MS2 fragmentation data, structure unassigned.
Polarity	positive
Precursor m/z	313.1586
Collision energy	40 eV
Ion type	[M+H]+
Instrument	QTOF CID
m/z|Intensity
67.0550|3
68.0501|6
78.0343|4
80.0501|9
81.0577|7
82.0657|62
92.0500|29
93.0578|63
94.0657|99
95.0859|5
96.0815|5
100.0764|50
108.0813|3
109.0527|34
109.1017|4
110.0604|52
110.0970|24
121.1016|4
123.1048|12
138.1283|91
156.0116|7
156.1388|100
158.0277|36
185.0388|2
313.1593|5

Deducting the [M+H]+ adduct from the precursor gives 313.1586 - 1.0073 = 312.1513 Da.
Mass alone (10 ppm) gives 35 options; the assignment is C15H24N2O3S, error +1.8 ppm, RDBE 5.
Given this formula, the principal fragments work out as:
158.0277 C6H8NO2S+, loss of C9H17NO
156.1388 C9H18NO+, loss of C6H7NO2S
138.1283 C9H16N+, loss of C6H9NO3S
100.0764 C5H10NO+, loss of C10H15NO2S
94.0657 C6H8N+, loss of C9H17NO3S
93.0578 C6H7N+, loss of C9H18NO3S
82.0657 C5H8N+, loss of C10H17NO3S
Spectrum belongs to 4-tert-butyl-1-[(6-methylpyridin-3-yl)sulfonyl]piperidin-3-ol (C15H24N2O3S); structure given as Cc1ccc(S(=O)(=O)N2CCC(C(C)(C)C)C(O)C2)cn1.
